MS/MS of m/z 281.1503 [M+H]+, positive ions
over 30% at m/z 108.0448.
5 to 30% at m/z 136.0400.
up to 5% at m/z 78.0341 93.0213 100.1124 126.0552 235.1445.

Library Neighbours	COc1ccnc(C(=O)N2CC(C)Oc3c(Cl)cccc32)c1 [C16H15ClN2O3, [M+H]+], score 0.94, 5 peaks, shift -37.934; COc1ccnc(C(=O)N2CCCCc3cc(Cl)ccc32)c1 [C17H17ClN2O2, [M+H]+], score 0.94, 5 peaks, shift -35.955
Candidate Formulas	C14H20N2O4 (+2.6 ppm), C13H25ClO4 (-4.0 ppm), C8H21N6O3P (+6.2 ppm), C14H21ClN4 (-8.7 ppm), C11H24N2O4S (-9.5 ppm); 19 CHNOPSFCl formulas within 10 ppm
Formula	C14H20N2O4
Fragments	136.0400 C7H6NO2+; 108.0448 C6H6NO+; 100.1124 C6H14N+; 93.0213 C5H3NO+
Smiles	COc1ccnc(C(=O)N(C)C(CC(C)C)C(=O)O)c1
Name	(2S)-2-[1-(4-methoxypyridin-2-yl)-N-methylformamido]-4-methylpentanoic acid
Instrument	Bruker timsTOF Pro 2
Collision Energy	40 eV
Ccs	163.5
